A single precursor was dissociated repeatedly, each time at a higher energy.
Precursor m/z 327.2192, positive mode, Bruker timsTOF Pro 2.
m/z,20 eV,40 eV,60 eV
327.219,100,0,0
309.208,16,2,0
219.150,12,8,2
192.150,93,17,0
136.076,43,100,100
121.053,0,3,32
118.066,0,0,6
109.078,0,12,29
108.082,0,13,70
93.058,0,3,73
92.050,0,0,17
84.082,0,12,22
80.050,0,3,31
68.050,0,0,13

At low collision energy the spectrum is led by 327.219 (C19H27N4O+); at high energy, 136.076 (C8H10NO+) takes over.
ADDUCT	[M+H]+
FRAGMENTS	309.208 C19H25N4+; 219.150 C13H19N2O+; 192.150 C11H18N3+; 136.076 C8H10NO+; 109.078 C6H9N2+; 108.082 C7H10N+; 93.058 C6H7N+; 92.050 C6H6N+
FORMULA	C19H26N4O
SMILES	Cc1cccc(NCC2CCCN2C(=O)c2cc[nH]c2C(C)C)n1
